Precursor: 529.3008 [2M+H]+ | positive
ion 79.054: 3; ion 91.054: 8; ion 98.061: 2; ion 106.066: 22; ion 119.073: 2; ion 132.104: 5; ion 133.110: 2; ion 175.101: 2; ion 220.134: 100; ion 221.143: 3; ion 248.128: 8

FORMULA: C14H20N2O3
FRAGMENTS: 248.128 C14H18NO3+; 220.134 C13H18NO2+; 132.104 C6H14NO2+; 106.066 C7H8N+; 91.054 C7H7+
RDBE: 6
SMILES: COCC1CN(C(=O)C(N)c2ccccc2)CCO1
INSTRUMENT: Bruker timsTOF Pro 2
COLLISION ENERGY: 60 eV
CCS: 227.2
